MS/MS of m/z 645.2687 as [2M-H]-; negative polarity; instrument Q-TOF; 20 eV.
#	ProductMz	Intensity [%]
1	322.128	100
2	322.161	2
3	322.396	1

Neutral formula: C17H17N5O2
What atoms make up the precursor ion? C34H33N10O4-
